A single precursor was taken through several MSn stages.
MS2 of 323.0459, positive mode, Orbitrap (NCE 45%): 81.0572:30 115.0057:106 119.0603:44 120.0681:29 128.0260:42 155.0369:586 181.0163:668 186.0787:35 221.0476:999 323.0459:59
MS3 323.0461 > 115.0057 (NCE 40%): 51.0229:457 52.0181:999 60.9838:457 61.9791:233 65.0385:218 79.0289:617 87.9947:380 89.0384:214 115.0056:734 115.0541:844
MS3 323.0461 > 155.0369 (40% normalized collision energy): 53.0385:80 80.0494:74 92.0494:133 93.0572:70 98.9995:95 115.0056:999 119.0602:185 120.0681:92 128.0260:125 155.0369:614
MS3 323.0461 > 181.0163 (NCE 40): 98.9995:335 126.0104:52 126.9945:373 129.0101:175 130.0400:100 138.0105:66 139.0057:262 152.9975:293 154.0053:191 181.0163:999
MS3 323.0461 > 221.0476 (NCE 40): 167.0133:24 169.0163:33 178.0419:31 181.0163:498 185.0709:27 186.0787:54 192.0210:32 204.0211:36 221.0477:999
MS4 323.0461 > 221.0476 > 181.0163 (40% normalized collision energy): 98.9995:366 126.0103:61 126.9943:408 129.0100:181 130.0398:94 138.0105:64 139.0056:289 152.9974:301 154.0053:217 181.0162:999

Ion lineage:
C14H13Cl2N4O+ -(C10H9ClN2O)-> C4H4ClN2+
C14H13Cl2N4O+ -(C7H5ClN2O)-> C7H8ClN2+
C14H13Cl2N4O+ -(C6H7ClN2)-> C8H6ClN2O+
C14H13Cl2N4O+ -(C3H3ClN2)-> C11H10ClN2O+ -(C3H4)-> C8H6ClN2O+
Question: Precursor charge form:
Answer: [M+H]+
Question: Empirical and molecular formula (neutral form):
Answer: C14H12Cl2N4O
Question: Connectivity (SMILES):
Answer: Clc1ccc2oc(N3CC(Cn4cc(Cl)cn4)C3)nc2c1
